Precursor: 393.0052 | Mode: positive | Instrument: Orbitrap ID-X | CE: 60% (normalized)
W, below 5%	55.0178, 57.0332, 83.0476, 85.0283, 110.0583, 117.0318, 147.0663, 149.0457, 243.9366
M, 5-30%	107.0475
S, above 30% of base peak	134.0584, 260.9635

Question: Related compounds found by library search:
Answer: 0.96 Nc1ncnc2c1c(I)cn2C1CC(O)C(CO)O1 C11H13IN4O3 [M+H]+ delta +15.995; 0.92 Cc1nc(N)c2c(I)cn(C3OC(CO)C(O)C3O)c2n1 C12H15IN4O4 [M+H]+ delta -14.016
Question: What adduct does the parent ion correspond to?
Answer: [M+H]+
Question: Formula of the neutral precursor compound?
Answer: C11H13IN4O4
Question: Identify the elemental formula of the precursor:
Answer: C11H14IN4O4+
Question: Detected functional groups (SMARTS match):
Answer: alcohol, pyrimidine
Question: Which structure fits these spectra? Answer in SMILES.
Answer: Nc1ncnc2c1c(I)cn2C1OC(CO)C(O)C1O
Question: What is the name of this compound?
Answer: 5-Iodotubercidin
